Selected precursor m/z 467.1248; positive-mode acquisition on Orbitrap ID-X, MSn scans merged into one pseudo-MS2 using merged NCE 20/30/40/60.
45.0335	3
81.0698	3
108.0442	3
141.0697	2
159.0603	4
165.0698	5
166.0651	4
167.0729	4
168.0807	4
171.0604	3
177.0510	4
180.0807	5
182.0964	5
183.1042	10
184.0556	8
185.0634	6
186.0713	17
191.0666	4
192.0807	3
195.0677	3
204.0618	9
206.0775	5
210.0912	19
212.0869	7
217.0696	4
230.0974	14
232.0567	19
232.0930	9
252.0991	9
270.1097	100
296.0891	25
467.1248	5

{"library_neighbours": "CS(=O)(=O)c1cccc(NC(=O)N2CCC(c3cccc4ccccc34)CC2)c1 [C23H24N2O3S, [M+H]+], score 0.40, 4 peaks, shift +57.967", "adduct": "[M+H]+", "candidate_formulas": "C22H21F3N2O4S (+0.2 ppm), C12H25ClF5N4O5P (+0.9 ppm), C26H19N4O3P (-4.2 ppm); 192 CHNOPSFCl formulas within 5 ppm", "formula": "C22H21F3N2O4S", "fragments": "296.0891 C15H13F3NO2+; 270.1097 C14H15F3NO+; 232.0567 C13H8F2NO+; 230.0974 C14H13FNO+; 210.0912 C14H12NO+", "class": "Benzene and substituted derivatives / Anilides", "smiles": "c1cccc(C(F)(F)F)c1-c1c(C)c(C(=O)Nc2ccc(S(C)(=O)=O)cc2)cn1CCO", "name": "Esaxerenone"}
